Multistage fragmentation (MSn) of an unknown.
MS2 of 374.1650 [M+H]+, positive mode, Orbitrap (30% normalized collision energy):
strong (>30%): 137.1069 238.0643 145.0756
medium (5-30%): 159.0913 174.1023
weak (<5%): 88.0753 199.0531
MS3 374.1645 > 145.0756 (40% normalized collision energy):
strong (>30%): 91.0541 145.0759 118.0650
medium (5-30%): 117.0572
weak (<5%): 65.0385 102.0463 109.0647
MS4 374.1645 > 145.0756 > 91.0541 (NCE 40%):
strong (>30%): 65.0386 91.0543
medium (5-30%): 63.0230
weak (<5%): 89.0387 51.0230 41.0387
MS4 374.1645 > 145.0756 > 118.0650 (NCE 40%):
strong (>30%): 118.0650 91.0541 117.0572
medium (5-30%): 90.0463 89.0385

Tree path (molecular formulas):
C18H24N5O2S+ -(C9H15N3O2S)-> C9H9N2+ -(C2H2N2)-> C7H7+
C18H24N5O2S+ -(C9H15N3O2S)-> C9H9N2+ -(CHN)-> C8H8N+
Question: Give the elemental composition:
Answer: C18H23N5O2S
Question: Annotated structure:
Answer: Cn1nc2c(c1S(=O)(=O)NCCc1nn(C)c3ccccc13)CCCC2
